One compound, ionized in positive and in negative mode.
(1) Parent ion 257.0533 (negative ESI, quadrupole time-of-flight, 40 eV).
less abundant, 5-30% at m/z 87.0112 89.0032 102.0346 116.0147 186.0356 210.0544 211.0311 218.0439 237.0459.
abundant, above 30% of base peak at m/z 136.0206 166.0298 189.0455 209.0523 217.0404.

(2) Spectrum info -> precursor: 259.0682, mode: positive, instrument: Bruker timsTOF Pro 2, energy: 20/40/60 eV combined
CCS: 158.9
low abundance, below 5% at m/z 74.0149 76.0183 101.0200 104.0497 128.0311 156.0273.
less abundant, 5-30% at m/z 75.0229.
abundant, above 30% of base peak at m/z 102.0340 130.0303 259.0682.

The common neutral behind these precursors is 258.0606 from 257.0533 as [M-H]-; 258.0609 from 259.0682 as [M+H]+.
{"formula": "C14H8F2N2O", "fragments": "from the [M-H]- precursor, 237.0459 C14H6FN2O-; 217.0404 C14H5N2O-; 209.0523 C13H6FN2-; 189.0455 C13H5N2-; 136.0206 C7H3FNO-", "name": "3-cyano-N-(2,4-difluorophenyl)benzamide", "smiles": "N#Cc1cccc(C(=O)Nc2ccc(F)cc2F)c1"}
